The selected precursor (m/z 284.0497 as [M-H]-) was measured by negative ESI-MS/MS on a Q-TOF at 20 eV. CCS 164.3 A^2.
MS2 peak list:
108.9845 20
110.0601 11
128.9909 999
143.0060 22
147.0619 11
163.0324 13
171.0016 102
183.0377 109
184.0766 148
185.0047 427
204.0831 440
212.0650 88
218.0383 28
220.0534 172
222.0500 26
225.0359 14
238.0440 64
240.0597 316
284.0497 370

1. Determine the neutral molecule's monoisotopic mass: 285.0568
2. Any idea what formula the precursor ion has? C13H12ClFNO3-
3. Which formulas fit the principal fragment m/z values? 240.0597 C12H12ClFNO-, 220.0534 C12H11ClNO-, 204.0831 C12H11FNO-, 184.0766 C12H10NO-, 128.9909 C6H3ClF-
4. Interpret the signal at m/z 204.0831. C12H11FNO-
5. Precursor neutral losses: CO2 (carbon dioxide) to 240.0597
6. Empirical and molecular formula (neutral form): C13H13ClFNO3
7. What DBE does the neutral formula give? 7
8. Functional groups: carboxylic acid; amide; benzene ring; aryl fluoride; aryl chloride
9. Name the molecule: 2-[1-(4-chloro-3-fluorophenyl)-N-(cyclopropylmethyl)formamido]acetic acid
10. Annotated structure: O=C(O)CN(CC1CC1)C(=O)c1ccc(Cl)c(F)c1
